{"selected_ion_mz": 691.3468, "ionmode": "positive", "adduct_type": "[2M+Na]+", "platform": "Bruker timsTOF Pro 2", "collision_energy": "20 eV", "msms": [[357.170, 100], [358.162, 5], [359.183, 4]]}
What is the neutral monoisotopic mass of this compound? 334.1794. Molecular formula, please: C20H22N4O.
